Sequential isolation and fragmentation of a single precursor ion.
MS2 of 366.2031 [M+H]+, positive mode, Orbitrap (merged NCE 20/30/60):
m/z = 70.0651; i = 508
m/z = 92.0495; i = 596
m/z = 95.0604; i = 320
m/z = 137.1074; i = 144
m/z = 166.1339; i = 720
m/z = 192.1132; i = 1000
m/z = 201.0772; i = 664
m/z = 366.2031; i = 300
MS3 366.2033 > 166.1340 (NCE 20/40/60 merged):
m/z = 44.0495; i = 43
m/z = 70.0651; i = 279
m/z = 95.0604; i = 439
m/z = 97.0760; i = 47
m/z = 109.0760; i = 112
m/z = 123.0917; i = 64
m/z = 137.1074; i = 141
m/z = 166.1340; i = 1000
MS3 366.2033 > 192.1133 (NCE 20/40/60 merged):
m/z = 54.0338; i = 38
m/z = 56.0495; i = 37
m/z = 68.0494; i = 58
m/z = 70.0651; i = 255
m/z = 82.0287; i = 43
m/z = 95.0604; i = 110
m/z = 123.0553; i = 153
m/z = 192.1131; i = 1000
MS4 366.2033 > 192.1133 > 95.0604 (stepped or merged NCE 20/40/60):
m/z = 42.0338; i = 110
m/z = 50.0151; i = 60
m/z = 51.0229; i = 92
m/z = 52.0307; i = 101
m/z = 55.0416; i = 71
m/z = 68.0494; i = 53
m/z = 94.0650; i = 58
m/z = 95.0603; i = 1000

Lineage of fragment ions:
C19H24N7O+ -(C10H8N4O)-> C9H16N3+
C19H24N7O+ -(C9H10N4)-> C10H14N3O+ -(C5H7NO)-> C5H7N2+
1. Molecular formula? C19H23N7O
2. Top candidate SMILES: Cn1nccc1C1CCCN(C(=O)Nc2ccn(Cc3ccncc3)n2)C1
